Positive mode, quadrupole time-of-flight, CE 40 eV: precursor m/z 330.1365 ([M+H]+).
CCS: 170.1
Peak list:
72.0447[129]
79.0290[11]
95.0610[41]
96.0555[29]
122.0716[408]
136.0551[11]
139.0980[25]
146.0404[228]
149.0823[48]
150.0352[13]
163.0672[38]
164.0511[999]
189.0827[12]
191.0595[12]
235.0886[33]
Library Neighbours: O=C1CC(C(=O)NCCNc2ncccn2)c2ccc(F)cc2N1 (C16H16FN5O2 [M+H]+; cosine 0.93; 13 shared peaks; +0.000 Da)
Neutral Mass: 329.1288
Candidate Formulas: C16H16FN5O2 (+1.3 ppm), C12H21F2NO7 (+1.9 ppm), C13H20ClF4N3 (+3.1 ppm), C14H21FN3O3P (-3.7 ppm), C15H20FNO6 (+5.3 ppm); 44 CHNOPSFCl formulas within 10 ppm
Formula: C16H16FN5O2
Fragments: 164.0511 C9H7FNO+; 146.0404 C9H5FN+; 122.0716 C6H8N3+
Rdbe: 11
Smiles: O=C1CC(C(=O)NCCNc2cnccn2)c2ccc(F)cc2N1
